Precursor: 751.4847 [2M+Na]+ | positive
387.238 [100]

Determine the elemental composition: C19H32N4O3
Instrument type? Bruker timsTOF Pro 2
Collision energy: 40 eV
Collision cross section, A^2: 271.4
